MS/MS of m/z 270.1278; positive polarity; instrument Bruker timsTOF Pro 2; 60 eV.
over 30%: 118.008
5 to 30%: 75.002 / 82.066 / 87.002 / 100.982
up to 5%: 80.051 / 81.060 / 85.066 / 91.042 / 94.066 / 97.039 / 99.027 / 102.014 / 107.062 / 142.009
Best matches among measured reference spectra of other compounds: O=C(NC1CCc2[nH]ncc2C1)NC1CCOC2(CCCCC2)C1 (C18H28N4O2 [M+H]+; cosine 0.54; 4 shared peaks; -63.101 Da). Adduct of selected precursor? [M+H]+. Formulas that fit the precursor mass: C12H16F5N (+0.9 ppm), C12H19N3O2S (+2.7 ppm), C10H24NO3PS (-3.4 ppm), C14H17F2NO2 (-8.2 ppm); 19 CHNOPSFCl formulas within 10 ppm. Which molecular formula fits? C12H19N3O2S. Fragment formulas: 118.008 C2H4N3OS+, 100.982 C2HN2OS+, 85.066 C5H9O+. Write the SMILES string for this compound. O=c1[nH]nc(SC2CCCC2)n1CC1CCCO1.
